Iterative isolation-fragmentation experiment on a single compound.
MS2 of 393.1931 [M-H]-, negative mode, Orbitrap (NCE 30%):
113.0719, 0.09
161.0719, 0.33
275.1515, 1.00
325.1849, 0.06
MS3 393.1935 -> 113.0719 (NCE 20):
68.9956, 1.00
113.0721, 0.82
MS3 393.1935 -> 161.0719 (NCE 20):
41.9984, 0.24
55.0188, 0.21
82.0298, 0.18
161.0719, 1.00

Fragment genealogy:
C22H25N4O3- -(C17H16N2O2)-> C5H9N2O-
C22H25N4O3- -(C13H16N2O2)-> C9H9N2O-
1. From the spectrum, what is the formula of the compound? C22H26N4O3
2. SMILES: O=C(CCNC(=O)C1CCCN1C(=O)Cc1ccccc1)NCc1cccnc1
